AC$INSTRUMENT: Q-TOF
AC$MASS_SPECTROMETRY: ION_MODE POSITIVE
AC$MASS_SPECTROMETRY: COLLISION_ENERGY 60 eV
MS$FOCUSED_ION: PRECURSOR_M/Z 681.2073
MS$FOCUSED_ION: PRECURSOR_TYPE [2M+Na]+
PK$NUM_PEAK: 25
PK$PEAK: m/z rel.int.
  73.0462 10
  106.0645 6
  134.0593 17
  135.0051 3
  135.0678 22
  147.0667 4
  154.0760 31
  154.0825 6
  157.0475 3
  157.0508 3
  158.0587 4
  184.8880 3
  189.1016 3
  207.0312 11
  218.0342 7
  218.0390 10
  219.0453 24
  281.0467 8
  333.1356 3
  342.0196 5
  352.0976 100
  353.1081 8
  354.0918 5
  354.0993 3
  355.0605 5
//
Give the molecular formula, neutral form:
C18H19NO3S
For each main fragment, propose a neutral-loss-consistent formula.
352.0976 C18H19NNaO3S+; 219.0453 C10H12NaO2S+; 158.0587 C8H9NNaO+; 135.0678 C8H9NO+; 134.0593 C8H8NO+; 106.0645 C7H8N+
Elucidated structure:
C1COc2ccccc2N1S(=O)(=O)c1ccc2c(c1)CCCC2
